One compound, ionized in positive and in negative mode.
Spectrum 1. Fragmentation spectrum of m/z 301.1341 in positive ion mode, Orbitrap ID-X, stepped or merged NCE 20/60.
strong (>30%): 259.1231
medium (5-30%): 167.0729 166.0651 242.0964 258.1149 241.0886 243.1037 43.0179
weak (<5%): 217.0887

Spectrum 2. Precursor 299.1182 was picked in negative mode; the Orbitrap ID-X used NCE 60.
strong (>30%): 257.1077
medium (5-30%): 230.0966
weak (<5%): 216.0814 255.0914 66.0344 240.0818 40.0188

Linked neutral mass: 300.1268 from 301.1341 as [M+H]+, 300.1255 from 299.1182 as [M-H]-
FORMULA: C20H16N2O
FRAGMENTS: from the [M-H]- precursor, 257.1077 C18H13N2-; 255.0914 C18H11N2-
SMILES: CC(=O)Nc1ccccc1-c1cccc2c1[nH]c1ccccc12
NAME: GeA-69
